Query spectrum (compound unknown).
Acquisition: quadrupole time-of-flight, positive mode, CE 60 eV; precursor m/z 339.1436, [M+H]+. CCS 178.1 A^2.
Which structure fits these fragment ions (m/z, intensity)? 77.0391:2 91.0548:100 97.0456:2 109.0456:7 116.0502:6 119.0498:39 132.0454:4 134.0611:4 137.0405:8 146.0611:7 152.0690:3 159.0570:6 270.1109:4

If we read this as [M+H]+, the neutral should be 339.1436 - 1.0073 = 338.1363 Da.
56 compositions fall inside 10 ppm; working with C16H17F3N4O (+2.6 ppm; RDBE 9).
Given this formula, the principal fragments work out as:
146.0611 C9H8NO+, loss of C7H10F3N3
134.0611 C8H8NO+, loss of C8H10F3N3
132.0454 C8H6NO+, loss of C8H12F3N3
119.0498 C8H7O+, loss of C8H11F3N4
91.0548 C7H7+, loss of C9H11F3N4O; benzyl/tropylium
Substructures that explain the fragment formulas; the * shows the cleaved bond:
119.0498 *Cc1ccccc1C(*)=O
91.0548 *Cc1ccccc1*
We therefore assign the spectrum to O=C(c1ccccc1Cn1cncn1)N1CCC(C(F)(F)F)CC1, a compound of formula C16H17F3N4O.
